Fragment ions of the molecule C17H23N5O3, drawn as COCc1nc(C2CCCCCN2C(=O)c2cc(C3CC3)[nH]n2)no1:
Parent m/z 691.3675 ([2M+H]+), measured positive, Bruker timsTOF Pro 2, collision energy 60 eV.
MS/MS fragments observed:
# >30%
98.097 [C6H12N+], 135.056 [C7H7N2O+], 232.145 [C13H18N3O+]
# <5%
212.143
Ion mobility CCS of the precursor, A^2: 269.7
